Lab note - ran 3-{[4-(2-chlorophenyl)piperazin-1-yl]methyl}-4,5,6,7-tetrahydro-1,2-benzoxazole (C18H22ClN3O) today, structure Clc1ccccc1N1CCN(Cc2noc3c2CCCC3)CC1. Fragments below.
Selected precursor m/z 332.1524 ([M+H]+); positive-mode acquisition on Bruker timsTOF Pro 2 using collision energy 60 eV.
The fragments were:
> mz[70.0661] = 3
> mz[111.0001] = 24
> mz[117.0584] = 4
> mz[118.0657] = 6
> mz[125.0159] = 4
> mz[130.0659] = 8
> mz[138.0112] = 100
> mz[140.0272] = 3
> mz[146.0838] = 2
> mz[154.0428] = 10
> mz[159.0926] = 7
> mz[166.0424] = 31
> mz[174.1161] = 2
> mz[179.0385] = 11
> mz[181.0533] = 2
> mz[193.0537] = 5
> mz[194.0615] = 32
> mz[208.0769] = 3
> mz[209.0841] = 2
